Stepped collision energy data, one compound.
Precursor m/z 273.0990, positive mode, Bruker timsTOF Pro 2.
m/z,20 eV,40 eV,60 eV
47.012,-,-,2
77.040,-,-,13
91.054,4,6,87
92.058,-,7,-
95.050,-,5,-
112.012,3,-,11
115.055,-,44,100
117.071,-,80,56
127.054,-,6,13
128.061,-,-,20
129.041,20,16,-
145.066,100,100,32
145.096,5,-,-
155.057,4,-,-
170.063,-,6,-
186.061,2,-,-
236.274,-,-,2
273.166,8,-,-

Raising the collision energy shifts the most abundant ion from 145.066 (C10H9O+) to 115.055 (C9H7+).
{"adduct": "[M+H]+", "formula": "C13H12N4O3", "smiles": "CC(NC(=O)c1nc(=O)[nH][nH]1)c1cc2ccccc2o1", "name": "N-[1-(1-benzofuran-2-yl)ethyl]-5-oxo-2,5-dihydro-1H-1,2,4-triazole-3-carboxamide"}
